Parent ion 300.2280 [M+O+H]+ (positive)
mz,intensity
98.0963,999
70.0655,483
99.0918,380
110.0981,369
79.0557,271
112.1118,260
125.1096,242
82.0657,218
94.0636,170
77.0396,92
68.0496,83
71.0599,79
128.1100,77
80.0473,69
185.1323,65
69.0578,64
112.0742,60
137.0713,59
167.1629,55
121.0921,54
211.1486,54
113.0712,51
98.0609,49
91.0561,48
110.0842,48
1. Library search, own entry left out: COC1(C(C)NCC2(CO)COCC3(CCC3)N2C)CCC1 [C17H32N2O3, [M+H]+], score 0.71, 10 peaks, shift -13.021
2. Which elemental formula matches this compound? C15H29N3O2
3. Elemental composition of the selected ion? C15H30N3O3+
4. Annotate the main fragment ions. 110.0981 C7H12N+; 99.0918 C5H11N2+; 98.0963 C6H12N+; 79.0557 C6H7+; 70.0655 C4H8N+
5. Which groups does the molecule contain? amide, alcohol, tertiary amine, piperidine, piperazine
6. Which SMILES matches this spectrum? CN1CCCCC1CN1CCN(C(=O)C(C)(C)O)CC1
7. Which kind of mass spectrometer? Bruker timsTOF Pro 2
8. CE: 60 eV
9. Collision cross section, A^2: 174.3
